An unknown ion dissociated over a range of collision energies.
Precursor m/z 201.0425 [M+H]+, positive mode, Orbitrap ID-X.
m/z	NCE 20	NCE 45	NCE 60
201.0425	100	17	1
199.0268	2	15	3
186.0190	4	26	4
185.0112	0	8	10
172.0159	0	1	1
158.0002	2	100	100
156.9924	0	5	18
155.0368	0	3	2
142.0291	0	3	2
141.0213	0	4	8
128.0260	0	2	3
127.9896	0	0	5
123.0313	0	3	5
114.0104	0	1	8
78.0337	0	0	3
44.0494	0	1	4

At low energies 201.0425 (C8H10ClN2O2+) dominates the spectrum; 158.0002 (C6H5ClNO2+) does so at high energies.
Major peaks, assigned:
186.0190 C7H7ClN2O2+; 158.0002 C6H5ClNO2+; 156.9924 C6H4ClNO2+
Which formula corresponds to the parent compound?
C8H9ClN2O2
Output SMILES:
CN(C)c1ncc(C(=O)O)cc1Cl
